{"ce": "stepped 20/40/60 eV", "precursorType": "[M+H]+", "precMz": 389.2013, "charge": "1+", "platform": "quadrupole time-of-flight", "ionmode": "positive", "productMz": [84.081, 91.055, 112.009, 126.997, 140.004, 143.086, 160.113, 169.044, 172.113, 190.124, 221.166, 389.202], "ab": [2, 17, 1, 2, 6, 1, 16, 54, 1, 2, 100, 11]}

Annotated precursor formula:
C20H29N4O2S+
The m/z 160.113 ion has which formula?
C11H14N+
Any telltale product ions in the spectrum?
91.055 = benzyl/tropylium
Chemical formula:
C20H28N4O2S
Unsaturation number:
9
Please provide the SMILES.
CCCc1cnc(NC(=O)N(C)CC2(O)CCN(Cc3ccccc3)C2)s1
So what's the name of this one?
1-[(1-benzyl-3-hydroxypyrrolidin-3-yl)methyl]-1-methyl-3-(5-propyl-1,3-thiazol-2-yl)urea
